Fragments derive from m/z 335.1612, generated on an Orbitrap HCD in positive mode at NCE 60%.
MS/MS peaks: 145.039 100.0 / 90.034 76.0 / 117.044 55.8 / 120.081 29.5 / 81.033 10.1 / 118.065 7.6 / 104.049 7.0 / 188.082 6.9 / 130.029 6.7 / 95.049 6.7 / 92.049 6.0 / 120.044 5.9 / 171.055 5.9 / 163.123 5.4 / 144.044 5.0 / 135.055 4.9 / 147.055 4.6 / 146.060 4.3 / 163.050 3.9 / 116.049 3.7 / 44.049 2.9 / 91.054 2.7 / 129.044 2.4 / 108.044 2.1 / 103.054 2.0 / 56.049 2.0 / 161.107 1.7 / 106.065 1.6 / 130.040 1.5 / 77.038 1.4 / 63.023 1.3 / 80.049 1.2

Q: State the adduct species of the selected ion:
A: [M+H]+
Q: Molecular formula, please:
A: C18H18N6O
Q: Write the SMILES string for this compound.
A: O=C(c1ccccc1-n1cnnn1)N1CCN(c2ccccc2)CC1
Q: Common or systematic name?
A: (4-phenylpiperazin-1-yl)-[2-(tetrazol-1-yl)phenyl]methanone
